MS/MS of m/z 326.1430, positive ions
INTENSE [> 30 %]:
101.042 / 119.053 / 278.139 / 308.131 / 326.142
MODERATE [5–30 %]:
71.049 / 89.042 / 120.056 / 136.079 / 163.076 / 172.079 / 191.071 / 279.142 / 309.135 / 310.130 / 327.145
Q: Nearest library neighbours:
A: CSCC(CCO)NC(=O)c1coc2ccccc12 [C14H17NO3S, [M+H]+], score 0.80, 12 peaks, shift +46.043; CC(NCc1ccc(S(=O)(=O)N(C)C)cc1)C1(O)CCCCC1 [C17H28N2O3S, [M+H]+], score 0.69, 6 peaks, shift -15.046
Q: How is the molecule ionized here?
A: [M+H]+
Q: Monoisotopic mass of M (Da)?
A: 325.1348
Q: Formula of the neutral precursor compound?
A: C16H23NO4S
Q: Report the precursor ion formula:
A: C16H24NO4S+
Q: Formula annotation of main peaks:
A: 308.131 C16H22NO3S+; 278.139 C15H20NO4+; 163.076 C10H11O2+; 119.053 C5H11OS+; 101.042 C5H9S+
Q: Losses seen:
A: H2O (water) to 308.131, CH4S (methanethiol) to 278.139
Q: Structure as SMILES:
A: COc1ccc2c(c1)OCC(C(=O)NC(CCO)CSC)C2
Q: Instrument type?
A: Bruker timsTOF Pro 2
Q: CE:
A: 20 eV
Q: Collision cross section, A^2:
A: 171.6
